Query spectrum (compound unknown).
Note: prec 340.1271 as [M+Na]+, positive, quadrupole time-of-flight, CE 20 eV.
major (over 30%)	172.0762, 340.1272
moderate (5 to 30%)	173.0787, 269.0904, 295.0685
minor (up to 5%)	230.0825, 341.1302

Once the [M+Na]+ adduct is accounted for, M = 340.1271 - 22.9892 = 317.1379 Da.
formula_candidates=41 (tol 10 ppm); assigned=C16H19N3O4; error=+1.0 ppm; rdbe=9
Given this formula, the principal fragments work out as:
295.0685 C14H12N2NaO4+, loss of dimethylamine or ethylamine (C2H7N)
269.0904 C13H14N2NaO3+, loss of C3H5NO
172.0762 C11H10NO+, loss of C5H9N2NaO3
Our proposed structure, N1(c2ccc(C(=O)OCC(=O)NC(=O)NCC)cc2)CC=CC1, matches the formula C16H19N3O4.
Alternative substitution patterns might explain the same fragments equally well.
